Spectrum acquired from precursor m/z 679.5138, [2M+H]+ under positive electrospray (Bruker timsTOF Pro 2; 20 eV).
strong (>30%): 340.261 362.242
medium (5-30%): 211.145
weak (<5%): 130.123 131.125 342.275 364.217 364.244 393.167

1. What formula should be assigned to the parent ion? C36H67N6O6+
2. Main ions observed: 340.261 C18H34N3O3+; 211.145 C11H19N2O2+; 130.123 C7H16NO+
3. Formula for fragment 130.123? C7H16NO+
4. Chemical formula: C18H33N3O3
5. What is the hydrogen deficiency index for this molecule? 4
6. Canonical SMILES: C1(C(=O)NC(C)C)CCCC(NC(=O)N2CCOC(CCC)C2)C1
